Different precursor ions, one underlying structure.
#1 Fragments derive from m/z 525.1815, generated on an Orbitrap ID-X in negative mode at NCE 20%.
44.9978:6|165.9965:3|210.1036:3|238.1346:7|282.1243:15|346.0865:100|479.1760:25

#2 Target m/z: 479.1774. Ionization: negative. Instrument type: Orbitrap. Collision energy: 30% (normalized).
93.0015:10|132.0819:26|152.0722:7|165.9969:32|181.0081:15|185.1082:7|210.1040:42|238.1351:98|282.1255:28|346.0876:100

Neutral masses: 480.1833 from 525.1815 as [M+HCOO]-, 480.1847 from 479.1774 as [M-H]-.
1. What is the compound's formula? C25H28N4O4S
2. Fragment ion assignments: from the [M-H]- precursor, 238.1351 C15H16N3-; 185.1082 C12H13N2-; 181.0081 C7H5N2O2S-; 165.9969 C7H4NO2S-; 132.0819 C9H10N-
3. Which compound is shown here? 1-(4-CYANOBENZENESULFONYL)-N-[1-OXO-1-(1,2,3,4-TETRAHYDROQUINOLIN-1-YL)PROPAN-2-YL]PIPERIDINE-4-CARBOXAMIDE
4. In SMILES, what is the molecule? CC(NC(=O)C1CCN(S(=O)(=O)c2ccc(C#N)cc2)CC1)C(=O)N1CCCc2ccccc21
